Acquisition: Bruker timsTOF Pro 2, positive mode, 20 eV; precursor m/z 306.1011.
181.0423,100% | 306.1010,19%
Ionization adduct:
[M+H]+
What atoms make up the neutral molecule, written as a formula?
C15H16ClN3O2
Formula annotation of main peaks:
181.0423 C10H10ClO+
Report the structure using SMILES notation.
Cc1cc(NC(=O)c2ccc(C(C)C)c(Cl)c2)nc(=O)[nH]1
